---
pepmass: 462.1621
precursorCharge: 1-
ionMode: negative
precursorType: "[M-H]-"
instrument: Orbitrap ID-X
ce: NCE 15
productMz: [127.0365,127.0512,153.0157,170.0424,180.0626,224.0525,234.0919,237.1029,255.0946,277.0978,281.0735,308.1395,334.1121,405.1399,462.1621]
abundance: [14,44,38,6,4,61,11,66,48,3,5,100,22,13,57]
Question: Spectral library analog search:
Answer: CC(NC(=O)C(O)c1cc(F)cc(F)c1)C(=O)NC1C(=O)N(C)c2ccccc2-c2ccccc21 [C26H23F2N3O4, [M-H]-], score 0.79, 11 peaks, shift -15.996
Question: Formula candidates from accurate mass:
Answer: C13H28ClF2N9O3S (+0.3 ppm), C17H29ClF3N3O6 (-0.7 ppm), C26H23F2N3O3 (-3.0 ppm), C16H29N7O5S2 (+4.8 ppm); 117 CHNOPSFCl formulas within 5 ppm
Question: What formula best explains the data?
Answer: C26H23F2N3O3
Question: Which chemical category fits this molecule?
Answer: Carboxylic acids and derivatives / Amino acids, peptides, and analogues
Question: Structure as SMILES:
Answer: CC(NC(=O)Cc1cc(F)cc(F)c1)C(=O)NC1C(=O)N(C)c2ccccc2-c2ccccc21
